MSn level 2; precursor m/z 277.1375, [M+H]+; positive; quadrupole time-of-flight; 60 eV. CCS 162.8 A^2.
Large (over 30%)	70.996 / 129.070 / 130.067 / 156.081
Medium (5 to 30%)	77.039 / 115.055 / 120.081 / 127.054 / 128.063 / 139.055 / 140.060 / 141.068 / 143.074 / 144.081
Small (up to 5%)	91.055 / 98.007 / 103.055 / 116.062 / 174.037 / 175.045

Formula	C15H20N2OS
Smiles	Cc1ccc(CO)cc1NCc1csc(C(C)C)n1
